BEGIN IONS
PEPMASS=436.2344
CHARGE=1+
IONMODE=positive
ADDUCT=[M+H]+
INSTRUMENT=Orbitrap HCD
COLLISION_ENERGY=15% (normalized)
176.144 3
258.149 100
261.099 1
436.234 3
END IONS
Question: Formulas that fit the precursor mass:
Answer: C24H29N5O3 (+0.2 ppm), C18H34ClF4N3O2 (-1.0 ppm), C16H33N7O5S (+1.7 ppm), C20H33F3N3O2P (+2.0 ppm); 45 CHNOPSFCl formulas within 5 ppm
Question: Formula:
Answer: C24H29N5O3
Question: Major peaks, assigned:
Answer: 258.149 C16H20NO2+, 176.144 C12H18N+
Question: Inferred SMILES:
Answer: Cn1c(=O)n(C)c2nc(NC(=O)CCC(=O)N3CCC(C)(c4ccccc4)CC3)ccc21
